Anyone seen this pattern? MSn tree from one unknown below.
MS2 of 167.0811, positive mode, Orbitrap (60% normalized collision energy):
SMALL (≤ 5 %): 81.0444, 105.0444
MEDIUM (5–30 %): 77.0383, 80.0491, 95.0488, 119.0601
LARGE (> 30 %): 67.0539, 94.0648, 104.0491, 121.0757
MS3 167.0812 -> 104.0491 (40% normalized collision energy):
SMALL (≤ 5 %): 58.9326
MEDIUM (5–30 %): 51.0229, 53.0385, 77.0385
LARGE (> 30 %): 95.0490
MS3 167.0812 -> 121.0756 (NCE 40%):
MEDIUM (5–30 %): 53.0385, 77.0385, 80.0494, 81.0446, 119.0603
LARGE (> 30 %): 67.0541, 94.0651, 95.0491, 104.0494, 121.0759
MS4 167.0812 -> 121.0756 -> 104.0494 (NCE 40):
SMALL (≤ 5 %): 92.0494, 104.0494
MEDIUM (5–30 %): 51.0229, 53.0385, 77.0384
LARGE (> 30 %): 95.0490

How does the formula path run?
C8H11N2O2+ -(CH5NO2)-> C7H6N+
C8H11N2O2+ -(CH2O2)-> C7H9N2+ -(H3N)-> C7H6N+
Question: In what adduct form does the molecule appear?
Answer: [M+H]+
Question: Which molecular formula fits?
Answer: C8H10N2O2
Question: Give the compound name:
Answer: 4,5,6,7-Tetrahydro-1H-benzo[d]imidazole-7-carboxylic acid
Question: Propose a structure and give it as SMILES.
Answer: O=C(O)C1CCCc2[nH]cnc21
